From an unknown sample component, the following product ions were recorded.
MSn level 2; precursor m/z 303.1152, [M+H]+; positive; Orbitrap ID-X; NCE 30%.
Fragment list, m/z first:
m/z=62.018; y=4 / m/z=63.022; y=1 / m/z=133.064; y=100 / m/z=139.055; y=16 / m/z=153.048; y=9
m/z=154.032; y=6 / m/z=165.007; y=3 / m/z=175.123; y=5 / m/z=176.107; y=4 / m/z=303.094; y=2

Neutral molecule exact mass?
302.1089
Deduce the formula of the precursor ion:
C16H19N2O2S+
Mass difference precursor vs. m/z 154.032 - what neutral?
C9H11NO
Best-fit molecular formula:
C16H18N2O2S
Double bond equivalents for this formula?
9
Proposed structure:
Cc1ccc(C(=O)NCCNC(=O)c2cccs2)cc1C
